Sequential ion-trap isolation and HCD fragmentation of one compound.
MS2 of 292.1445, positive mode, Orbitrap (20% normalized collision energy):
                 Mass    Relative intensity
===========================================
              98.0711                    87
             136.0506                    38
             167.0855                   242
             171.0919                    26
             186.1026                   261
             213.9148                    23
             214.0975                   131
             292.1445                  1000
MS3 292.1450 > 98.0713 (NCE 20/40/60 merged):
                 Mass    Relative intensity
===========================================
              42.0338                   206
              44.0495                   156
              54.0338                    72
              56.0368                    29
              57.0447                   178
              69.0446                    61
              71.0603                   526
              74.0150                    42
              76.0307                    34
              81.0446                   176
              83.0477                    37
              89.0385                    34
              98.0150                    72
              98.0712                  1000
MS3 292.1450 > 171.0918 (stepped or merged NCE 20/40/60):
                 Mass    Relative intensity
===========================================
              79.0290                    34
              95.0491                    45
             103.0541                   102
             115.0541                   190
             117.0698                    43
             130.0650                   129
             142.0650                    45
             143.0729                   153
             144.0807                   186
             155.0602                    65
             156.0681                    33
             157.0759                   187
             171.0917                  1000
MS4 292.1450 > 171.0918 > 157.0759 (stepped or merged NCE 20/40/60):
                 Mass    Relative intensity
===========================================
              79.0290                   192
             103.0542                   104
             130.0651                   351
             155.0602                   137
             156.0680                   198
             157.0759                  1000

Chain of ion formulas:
C18H18N3O+ -(C14H10O)-> C4H8N3+
ADDUCT	[M+H]+
FORMULA	C18H17N3O
SMILES	n1(C)cc(NC(=O)C(c2ccccc2)c2ccccc2)cn1
